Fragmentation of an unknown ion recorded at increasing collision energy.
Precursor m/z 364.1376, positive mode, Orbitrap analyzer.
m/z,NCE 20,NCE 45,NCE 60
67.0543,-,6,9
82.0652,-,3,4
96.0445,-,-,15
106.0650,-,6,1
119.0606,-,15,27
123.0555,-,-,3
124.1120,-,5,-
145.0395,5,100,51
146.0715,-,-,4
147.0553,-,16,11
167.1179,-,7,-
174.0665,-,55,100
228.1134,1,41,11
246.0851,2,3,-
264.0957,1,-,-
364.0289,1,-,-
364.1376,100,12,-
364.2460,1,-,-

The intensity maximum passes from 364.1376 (C17H17F3N5O+) at low energy to 174.0665 (C9H8N3O+) at high energy.
ADDUCT	[M+H]+
FRAGMENTS	228.1134 C13H14N3O+; 174.0665 C9H8N3O+; 147.0553 C8H7N2O+; 145.0395 C8H5N2O+; 119.0606 C7H7N2+; 96.0445 C5H6NO+
FORMULA	C17H16F3N5O
SMILES	O=C(c1cnc2ccccn12)N1CCC(n2ccc(C(F)(F)F)n2)CC1
